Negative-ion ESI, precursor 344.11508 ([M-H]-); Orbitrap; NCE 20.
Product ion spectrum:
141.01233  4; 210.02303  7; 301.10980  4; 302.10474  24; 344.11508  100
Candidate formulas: C19H15N5O2 (-0.6 ppm), C18H19NO6 (+3.2 ppm), C10H24ClN5O4S (-4.0 ppm); 32 CHNOPSFCl formulas within 5 ppm. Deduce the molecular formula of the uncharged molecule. C19H15N5O2. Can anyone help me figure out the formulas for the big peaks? 302.10474 C17H12N5O-. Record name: N-(3-{3-[3-(1H-PYRAZOL-5-YL)PHENYL]-1,2,4-OXADIAZOL-5-YL}PHENYL)ACETAMIDE. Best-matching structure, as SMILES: CC(=O)Nc1cccc(-c2nc(-c3cccc(-c4ccn[nH]4)c3)no2)c1.
